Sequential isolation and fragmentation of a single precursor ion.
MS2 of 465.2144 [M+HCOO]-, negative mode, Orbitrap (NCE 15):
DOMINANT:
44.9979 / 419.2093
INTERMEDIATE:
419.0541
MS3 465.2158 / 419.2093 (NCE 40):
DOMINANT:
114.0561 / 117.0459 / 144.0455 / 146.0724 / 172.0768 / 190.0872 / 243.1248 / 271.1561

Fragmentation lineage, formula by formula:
C25H29N4O5-, minus CH2O2 gives C24H27N4O3-
What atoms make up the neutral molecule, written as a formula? C24H28N4O3
Enter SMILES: N(Cc1nc2ccccc2n1CC)C(=O)C1CCCN1C(=O)c1ccccc1OCC
